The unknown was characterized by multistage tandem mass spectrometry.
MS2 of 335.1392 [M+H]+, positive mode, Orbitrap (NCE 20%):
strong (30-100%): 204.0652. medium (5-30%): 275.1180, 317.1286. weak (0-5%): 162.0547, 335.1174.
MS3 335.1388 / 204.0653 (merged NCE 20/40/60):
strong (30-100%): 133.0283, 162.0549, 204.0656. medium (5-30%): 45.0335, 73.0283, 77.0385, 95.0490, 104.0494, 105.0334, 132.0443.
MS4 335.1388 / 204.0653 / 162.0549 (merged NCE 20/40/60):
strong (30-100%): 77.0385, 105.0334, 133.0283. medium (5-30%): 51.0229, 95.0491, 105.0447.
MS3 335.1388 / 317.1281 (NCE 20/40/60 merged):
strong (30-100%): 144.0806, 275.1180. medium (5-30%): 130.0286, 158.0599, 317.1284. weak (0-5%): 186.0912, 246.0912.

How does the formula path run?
C20H19N2O3+, minus C9H9N gives C11H10NO3+, minus C2H2O gives C9H8NO2+
C20H19N2O3+, minus H2O gives C20H17N2O2+
1. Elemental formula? C20H18N2O3
2. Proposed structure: Cc1[nH]c2ccccc2c1C1c2ccccc2C(=O)N1CCC(=O)O
